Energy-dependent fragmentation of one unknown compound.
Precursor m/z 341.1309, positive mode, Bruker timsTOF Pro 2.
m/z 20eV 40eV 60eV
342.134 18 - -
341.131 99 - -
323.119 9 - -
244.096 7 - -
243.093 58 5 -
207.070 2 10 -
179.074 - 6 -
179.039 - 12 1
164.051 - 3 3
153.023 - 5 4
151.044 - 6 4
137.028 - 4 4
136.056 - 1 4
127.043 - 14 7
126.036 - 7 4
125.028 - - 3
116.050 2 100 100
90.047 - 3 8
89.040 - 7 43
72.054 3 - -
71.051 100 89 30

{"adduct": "[M+H]+", "fragments": "243.093 C14H12FN2O+, 179.039 C9H6FNO2+, 127.043 C6H6FNO+, 71.051 C4H7O+", "formula": "C19H17FN2O3", "smiles": "N#Cc1cccc(COc2ccc(NC(=O)C3CCCO3)cc2F)c1"}
